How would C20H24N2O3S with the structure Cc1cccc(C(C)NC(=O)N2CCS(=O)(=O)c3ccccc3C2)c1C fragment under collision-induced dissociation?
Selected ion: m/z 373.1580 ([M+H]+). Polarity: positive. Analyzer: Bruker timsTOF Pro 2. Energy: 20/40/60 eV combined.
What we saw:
strong (>30%): 133.1017 [C10H13+] 198.0593 [C9H12NO2S+]
medium (5-30%): 105.0706 [C8H9+] 224.0386 [C10H10NO3S+] 131.0862 [C10H11+] 241.0649 91.0550 [C7H7+]
weak (<5%): 169.0325 [C8H9O2S+] 117.0705 [C9H9+] 115.0547 [C9H7+] 155.0166 [C7H7O2S+] 118.0782 [C9H10+] 267.0804
